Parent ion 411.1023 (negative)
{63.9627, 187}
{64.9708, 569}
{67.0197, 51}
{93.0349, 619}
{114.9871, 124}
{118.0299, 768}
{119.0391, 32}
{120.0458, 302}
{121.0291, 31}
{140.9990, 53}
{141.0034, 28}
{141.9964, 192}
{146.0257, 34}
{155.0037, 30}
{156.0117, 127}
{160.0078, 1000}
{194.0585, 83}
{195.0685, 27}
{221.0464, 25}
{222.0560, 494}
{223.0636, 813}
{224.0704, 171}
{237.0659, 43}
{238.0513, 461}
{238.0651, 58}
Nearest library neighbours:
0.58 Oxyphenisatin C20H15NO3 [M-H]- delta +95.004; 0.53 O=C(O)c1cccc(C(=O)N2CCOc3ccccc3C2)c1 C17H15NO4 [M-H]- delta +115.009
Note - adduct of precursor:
[M-H]-
Neutral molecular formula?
C21H20N2O5S
Number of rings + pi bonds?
13
Structure, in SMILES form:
O=C(NC1CCOc2ccccc21)c1cccc(S(=O)(=O)NCc2ccco2)c1
Which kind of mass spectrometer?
Bruker timsTOF Pro 2
CE:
60 eV
CCS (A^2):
196.3
